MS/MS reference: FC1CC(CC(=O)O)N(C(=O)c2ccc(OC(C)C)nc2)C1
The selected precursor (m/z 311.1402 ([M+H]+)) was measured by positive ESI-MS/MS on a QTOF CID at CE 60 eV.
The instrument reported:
+++ (above 30% of base peak): 122.024, 94.029 [C5H4NO+]
++ (5-30%): 88.057 [C4H7FN+], 132.047 [C5H7FNO2+]
+ (below 5%): 124.040, 106.030, 78.035
